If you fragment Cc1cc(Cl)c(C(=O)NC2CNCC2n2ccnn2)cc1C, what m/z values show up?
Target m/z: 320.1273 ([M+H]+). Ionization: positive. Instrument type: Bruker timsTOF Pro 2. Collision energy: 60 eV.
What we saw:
• 103.055 100% = C8H7+
• 139.032 63% = C8H8Cl+
• 77.039 59% = C6H5+
• 104.062 46% = C8H8+
• 167.027 45% = C9H8ClO+
• 68.051 12% = C4H6N+
• 105.070 10% = C8H9+
• 102.047 7% = C8H6+
• 83.060 6% = C4H7N2+
• 166.042 3% = C9H9ClN+
• 141.047 2% = C8H10Cl+
